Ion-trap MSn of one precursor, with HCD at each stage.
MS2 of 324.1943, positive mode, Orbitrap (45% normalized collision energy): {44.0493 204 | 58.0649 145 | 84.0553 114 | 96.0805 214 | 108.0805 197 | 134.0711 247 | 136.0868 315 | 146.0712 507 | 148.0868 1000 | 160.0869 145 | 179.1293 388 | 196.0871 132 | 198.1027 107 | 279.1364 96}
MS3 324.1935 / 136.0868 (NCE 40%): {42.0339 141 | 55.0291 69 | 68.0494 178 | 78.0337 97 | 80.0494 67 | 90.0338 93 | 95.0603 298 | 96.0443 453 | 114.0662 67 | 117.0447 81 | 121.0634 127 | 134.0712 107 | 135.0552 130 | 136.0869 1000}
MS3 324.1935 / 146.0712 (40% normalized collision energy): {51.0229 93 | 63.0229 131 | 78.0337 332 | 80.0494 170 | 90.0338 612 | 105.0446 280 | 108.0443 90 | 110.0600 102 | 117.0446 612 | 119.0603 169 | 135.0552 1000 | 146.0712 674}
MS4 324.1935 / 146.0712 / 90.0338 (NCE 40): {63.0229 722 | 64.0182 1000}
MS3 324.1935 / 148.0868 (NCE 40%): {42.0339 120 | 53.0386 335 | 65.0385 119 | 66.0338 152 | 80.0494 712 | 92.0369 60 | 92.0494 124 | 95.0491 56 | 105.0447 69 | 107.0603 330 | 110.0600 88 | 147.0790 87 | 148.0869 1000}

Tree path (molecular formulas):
C17H22N7+, minus C10H12N4 gives C7H10N3+
C17H22N7+, minus C9H14N4 gives C8H8N3+, minus C2H4N2 gives C6H4N+
C17H22N7+, minus C9H12N4 gives C8H10N3+
- Which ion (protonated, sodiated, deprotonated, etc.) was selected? [M+H]+
- What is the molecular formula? C17H21N7
- Which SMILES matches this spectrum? c1(C)nc(C2CN(C)CC23CN(c2ccc(C#N)c(C)n2)C3)n[nH]1
